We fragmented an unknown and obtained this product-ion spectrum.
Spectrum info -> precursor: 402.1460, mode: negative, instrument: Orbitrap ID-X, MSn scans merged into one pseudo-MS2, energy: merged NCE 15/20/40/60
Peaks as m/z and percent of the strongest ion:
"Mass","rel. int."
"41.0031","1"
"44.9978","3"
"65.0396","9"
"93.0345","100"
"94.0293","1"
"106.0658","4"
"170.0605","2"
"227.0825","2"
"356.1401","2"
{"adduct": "[M+HCOO]-", "neutral_mass": "357.1477", "precursor_ion": "C23H20N3O4-", "fragments": "93.0345 C6H5O-; 65.0396 C5H5-", "formula": "C22H19N3O2", "rdbe": "15", "groups": "amide, benzene ring, pyridine, indole", "smiles": "CN(Cc1cc2ccccc2[nH]1)C(=O)c1cnccc1Oc1ccccc1"}
